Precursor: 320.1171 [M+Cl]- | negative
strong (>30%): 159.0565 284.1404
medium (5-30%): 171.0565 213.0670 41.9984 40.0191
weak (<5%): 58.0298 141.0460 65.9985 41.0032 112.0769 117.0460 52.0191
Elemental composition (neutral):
C16H19N3O2
Assign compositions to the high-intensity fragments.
284.1404 C16H18N3O2-, 171.0565 C10H7N2O-, 159.0565 C9H7N2O-
Anything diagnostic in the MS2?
41.9984 = cyanate
SMILES:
C1C(C)C1NC(=O)CCCc1nc2ccccc2c(=O)[nH]1
MS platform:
Orbitrap ID-X, MSn scans merged into one pseudo-MS2
CE:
NCE 15/20/40/60 merged
